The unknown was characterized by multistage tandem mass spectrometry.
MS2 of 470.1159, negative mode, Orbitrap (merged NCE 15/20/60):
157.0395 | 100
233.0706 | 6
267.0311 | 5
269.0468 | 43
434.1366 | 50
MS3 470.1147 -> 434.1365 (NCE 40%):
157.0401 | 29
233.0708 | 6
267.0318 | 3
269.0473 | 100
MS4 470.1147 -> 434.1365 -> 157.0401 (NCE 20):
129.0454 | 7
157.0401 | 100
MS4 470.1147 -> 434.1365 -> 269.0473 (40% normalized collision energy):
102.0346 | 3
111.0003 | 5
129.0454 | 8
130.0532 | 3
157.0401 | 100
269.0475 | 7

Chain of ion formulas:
C23H22Cl2N5O2- -(ClH)-> C23H21ClN5O2- -(C14H16ClN3O)-> C9H5N2O-
{"adduct": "[M+Cl]-", "formula": "C23H22ClN5O2", "smiles": "Cc1nn(C)c(C)c1CNC(=O)c1[nH]c2ccccc2c1NC(=O)c1ccc(Cl)cc1"}
